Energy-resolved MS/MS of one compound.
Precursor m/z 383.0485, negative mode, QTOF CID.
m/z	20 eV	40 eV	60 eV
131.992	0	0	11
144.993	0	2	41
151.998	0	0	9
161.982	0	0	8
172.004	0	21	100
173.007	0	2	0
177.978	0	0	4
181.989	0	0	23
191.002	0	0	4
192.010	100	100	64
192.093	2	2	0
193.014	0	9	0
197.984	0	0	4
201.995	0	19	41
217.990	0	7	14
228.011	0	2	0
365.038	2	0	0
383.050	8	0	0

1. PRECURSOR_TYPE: [M-H]-
2. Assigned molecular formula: C17H12F4N2O2S
3. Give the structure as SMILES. O=C(CC1Sc2ccc(C(F)(F)F)cc2NC1=O)Nc1ccc(F)cc1
4. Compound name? N-(4-fluorophenyl)-2-[3-oxo-6-(trifluoromethyl)-3,4-dihydro-2H-1,4-benzothiazin-2-yl]acetamide
